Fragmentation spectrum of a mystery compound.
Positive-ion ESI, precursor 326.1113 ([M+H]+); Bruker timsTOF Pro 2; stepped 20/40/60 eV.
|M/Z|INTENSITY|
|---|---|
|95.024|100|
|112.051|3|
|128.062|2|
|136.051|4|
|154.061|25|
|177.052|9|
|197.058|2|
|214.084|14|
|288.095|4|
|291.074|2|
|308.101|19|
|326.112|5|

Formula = C15H14F3N3O2
Smiles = O=C(c1cc[nH]n1)N1CC(O)CC1c1ccc(C(F)(F)F)cc1
